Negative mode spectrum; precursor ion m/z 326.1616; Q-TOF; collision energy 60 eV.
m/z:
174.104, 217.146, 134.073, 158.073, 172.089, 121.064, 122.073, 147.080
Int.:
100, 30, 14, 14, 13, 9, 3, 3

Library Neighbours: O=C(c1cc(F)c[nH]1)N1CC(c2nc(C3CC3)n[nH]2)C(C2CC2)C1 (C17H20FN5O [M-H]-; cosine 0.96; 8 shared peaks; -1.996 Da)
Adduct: [M-H]-
Neutral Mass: 327.1695
Formula: C17H21N5O2
Precursor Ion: C17H20N5O2-
Rdbe: 10
Smiles: O=C(Cc1ccon1)N1CC(c2nc(C3CC3)n[nH]2)C(C2CC2)C1
